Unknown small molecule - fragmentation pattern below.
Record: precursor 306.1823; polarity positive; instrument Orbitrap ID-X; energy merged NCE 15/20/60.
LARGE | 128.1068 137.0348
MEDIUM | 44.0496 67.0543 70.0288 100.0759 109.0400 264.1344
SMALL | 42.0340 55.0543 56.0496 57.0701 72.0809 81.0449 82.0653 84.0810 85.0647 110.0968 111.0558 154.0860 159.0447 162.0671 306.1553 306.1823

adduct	[M+H]+
precursor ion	C16H24N3O3+
neutral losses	C3H6 (propene) to 264.1344
formula	C16H23N3O3
rdbe	7
groups	urea; pyridine
smiles	CC(C)Oc1ncccc1NC(=O)N1CCOCC2(CC2)C1
